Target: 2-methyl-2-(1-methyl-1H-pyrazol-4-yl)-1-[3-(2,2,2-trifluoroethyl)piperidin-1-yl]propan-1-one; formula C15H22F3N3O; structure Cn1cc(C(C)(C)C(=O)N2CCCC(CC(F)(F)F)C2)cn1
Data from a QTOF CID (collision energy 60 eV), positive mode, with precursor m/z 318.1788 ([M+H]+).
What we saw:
208.131; 6 "C10H17F3N+"
123.092; 65 "C7H11N2+"
109.076; 69 "C6H9N2+"
96.081; 14 "C6H10N+"
95.061; 24
92.050; 7 "C6H6N+"
83.061; 24 "C4H7N2+"
82.065; 100 "C5H8N+"
81.058; 6 "C5H7N+"
80.050; 6 "C5H6N+"
68.050; 16 "C4H6N+"
67.042; 7 "C4H5N+"
